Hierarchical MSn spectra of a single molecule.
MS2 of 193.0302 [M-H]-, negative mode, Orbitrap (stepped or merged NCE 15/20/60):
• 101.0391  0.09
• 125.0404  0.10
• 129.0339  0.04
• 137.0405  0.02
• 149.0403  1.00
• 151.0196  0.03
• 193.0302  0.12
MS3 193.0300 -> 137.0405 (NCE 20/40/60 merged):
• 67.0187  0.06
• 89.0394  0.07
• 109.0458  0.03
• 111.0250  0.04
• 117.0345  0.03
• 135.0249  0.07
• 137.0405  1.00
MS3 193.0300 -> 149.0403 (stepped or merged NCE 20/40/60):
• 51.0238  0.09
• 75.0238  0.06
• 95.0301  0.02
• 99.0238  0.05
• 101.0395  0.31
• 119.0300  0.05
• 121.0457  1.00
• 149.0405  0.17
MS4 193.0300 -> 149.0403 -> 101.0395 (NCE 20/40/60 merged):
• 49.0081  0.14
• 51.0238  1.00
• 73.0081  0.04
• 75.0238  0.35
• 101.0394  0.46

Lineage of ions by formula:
C10H6FO3- -(C2O2)-> C8H6FO-
C10H6FO3- -(CO2)-> C9H6FO- -(CHFO)-> C8H5-
Formula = C10H7FO3
Smiles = O=C(O)Cc1coc2cc(F)ccc12
